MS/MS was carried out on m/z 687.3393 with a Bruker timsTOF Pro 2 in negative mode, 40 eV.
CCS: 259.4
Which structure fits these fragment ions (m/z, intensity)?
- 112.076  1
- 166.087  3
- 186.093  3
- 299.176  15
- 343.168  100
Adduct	[2M-H]-
Formula	C19H24N2O4
Fragments	343.168 C19H23N2O4-, 299.176 C18H23N2O2-
Groups	carboxylic acid; amide; benzene ring
Smiles	CC(NC(=O)C1CCCC1)C(=O)N1CCc2c(cccc2C(=O)O)C1
